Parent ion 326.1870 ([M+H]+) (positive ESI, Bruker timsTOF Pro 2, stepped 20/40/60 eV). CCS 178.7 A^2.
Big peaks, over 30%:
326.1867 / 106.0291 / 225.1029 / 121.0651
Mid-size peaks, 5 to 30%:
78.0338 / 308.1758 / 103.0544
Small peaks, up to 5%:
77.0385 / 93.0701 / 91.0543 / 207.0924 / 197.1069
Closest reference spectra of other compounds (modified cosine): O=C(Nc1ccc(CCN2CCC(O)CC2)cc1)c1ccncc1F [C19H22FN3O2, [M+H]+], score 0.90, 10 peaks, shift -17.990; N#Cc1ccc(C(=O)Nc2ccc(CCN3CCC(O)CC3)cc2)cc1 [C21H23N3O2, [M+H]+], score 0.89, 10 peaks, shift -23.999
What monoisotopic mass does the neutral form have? 325.1790
Possible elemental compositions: C19H23N3O2 (+2.1 ppm), C14H23F4N3O (+6.1 ppm), C12H28N3O5P (+9.4 ppm); 27 CHNOPSFCl formulas within 10 ppm
Formula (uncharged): C19H23N3O2
Annotated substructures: amide; alcohol; tertiary amine; benzene ring; pyridine; piperidine
Propose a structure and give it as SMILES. O=C(Nc1ccc(CCN2CCC(O)CC2)cc1)c1ccncc1
Substance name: N-{4-[2-(4-hydroxypiperidin-1-yl)ethyl]phenyl}pyridine-4-carboxamide
